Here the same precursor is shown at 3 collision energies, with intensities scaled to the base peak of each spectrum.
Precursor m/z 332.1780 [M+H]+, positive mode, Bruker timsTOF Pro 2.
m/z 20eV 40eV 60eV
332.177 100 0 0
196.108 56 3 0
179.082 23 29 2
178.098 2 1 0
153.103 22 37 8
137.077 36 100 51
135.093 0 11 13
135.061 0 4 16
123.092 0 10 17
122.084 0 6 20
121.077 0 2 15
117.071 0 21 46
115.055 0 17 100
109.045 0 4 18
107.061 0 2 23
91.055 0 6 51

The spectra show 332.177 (C18H23FN3O2+) as the strongest signal at low energy, with 115.055 (C9H7+) taking its place at high energy.
Fragments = 196.108 C9H14N3O2+; 179.082 C9H11N2O2+; 137.077 C9H10F+; 135.061 C9H8F+; 123.092 C7H11N2+; 122.084 C7H10N2+; 121.077 C7H9N2+; 115.055 C9H7+
Formula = C18H22FN3O2
Smiles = Cc1cc(F)ccc1C(C)NC(=O)C1CCOC1c1nccn1C
Name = (2R,3R)-N-[(1S)-1-(4-fluoro-2-methylphenyl)ethyl]-2-(1-methyl-1H-imidazol-2-yl)oxolane-3-carboxamide
